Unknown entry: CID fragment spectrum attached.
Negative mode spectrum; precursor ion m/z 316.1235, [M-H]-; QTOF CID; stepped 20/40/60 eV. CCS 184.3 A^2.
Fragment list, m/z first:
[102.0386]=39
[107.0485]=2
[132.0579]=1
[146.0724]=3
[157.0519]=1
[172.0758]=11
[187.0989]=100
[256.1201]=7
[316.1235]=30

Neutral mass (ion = [M-H]-): 316.1235 + 1.0073 = 317.1308 Da.
Of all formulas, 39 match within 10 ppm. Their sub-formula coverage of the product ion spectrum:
C15H19N5OS -0.8 ppm, 100%
C12H20FN5O2S -4.4 ppm, 99%
C13H24N3O2PS -6.0 ppm, 100%
Tie-break: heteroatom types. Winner C15H19N5OS (-0.8 ppm, RDBE 9); runner-up C13H24N3O2PS needs more element kinds.
Top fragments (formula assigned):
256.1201 C13H14N5O-, loss of C2H4S
187.0989 C10H11N4-, loss of C5H7NOS
146.0724 C8H8N3-, loss of C7H10N2OS
102.0386 C4H8NS-, loss of C11H10N4O
Our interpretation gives N-[6-(3,5-dimethyl-1H-pyrazol-1-yl)pyridin-3-yl]thiomorpholine-4-carboxamide (C15H19N5OS): Cc1cc(C)n(-c2ccc(NC(=O)N3CCSCC3)cn2)n1
